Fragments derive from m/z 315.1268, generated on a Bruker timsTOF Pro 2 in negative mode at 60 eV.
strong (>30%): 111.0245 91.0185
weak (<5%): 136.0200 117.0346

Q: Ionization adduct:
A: [M-H]-
Q: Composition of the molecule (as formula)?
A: C16H17FN4O2
Q: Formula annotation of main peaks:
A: 91.0185 C6H3O-
Q: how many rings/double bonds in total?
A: 10
Q: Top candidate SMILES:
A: C1CC1n1c(CNC(=O)c2c(O)cccc2F)nnc1C1CC1
